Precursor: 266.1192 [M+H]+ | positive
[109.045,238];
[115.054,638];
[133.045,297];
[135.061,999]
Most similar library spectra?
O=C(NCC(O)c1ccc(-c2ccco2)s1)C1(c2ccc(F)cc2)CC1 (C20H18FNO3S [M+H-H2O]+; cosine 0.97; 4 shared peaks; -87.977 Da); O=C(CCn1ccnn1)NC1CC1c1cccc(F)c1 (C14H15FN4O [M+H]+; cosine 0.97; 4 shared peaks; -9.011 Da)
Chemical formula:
C14H16FNO3
Which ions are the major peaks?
135.061 C9H8F+, 133.045 C9H6F+, 115.054 C9H7+, 109.045 C7H6F+
Hydrogen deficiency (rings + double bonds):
7
Best-matching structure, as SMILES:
O=C(O)CCCNC(=O)C1(c2ccccc2F)CC1
MS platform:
Bruker timsTOF Pro 2
Energy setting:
40 eV
CCS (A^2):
157.4
